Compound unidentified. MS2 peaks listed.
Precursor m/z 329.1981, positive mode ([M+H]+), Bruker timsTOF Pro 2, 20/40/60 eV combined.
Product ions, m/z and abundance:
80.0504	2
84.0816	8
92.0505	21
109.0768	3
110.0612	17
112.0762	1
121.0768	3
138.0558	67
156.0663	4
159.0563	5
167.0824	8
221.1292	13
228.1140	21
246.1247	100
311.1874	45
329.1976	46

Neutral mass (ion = [M+H]+): 329.1981 - 1.0073 = 328.1908 Da.
Note: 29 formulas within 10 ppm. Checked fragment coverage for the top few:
C11H24N10S +0.6 ppm, 66%
C18H24N4O2 +2.7 ppm, 99%
C10H28N6O4S +4.7 ppm, 55%
C11H21FN10O +7.4 ppm, 74%
Note: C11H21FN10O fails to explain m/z 138.0558, but C18H24N4O2 accounts for it as C7H8NO2+.
C18H24N4O2 accounts for the largest share of fragment intensity and is selected (+2.7 ppm, RDBE 9).
How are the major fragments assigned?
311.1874 C18H23N4O+, loss of water (H2O)
246.1247 C13H16N3O2+, loss of C5H9N
228.1140 C13H14N3O+, loss of C5H11NO
138.0558 C7H8NO2+, loss of C11H17N3
92.0505 C6H6N+, loss of C12H19N3O2
Annotation: CCCc1nc(C(=O)N(Cc2ccccn2)C2CCNCC2)co1, C18H24N4O2
